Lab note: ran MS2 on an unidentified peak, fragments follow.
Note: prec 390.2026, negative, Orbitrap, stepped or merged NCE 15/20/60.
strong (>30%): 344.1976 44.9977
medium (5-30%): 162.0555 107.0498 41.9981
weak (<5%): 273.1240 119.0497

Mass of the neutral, [M+HCOO]- basis: 390.2026 - 44.9982 = 345.2044 Da
Got 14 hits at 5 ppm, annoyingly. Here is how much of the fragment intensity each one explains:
C14H28ClN7O 0.0 ppm, 89%
C13H28N7O2P +0.5 ppm, 100%
C17H29F2N3S -1.8 ppm, 100%
C19H27N3O3 -2.4 ppm, 100%
C12H27N9OS -4.4 ppm, 100%
Result: C19H27N3O3 (-2.4 ppm, RDBE 8). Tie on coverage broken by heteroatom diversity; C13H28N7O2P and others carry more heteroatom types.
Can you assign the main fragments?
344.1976 C19H26N3O3-, loss of formic acid from the adduct (CH2O2)
162.0555 C9H8NO2-, loss of C11H20N2O3
107.0498 C7H7O-, loss of C13H21N3O4
41.9981 CNO-, loss of C19H28N2O4; cyanate
Observed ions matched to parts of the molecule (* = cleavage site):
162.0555 *C(=O)NCCc1cccc(O)c1
107.0498 *Cc1cccc(O)c1
Conclusion: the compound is O=C(NCCc1cccc(O)c1)N1CCC(C(=O)N2CCCC2)CC1, formula C19H27N3O3.
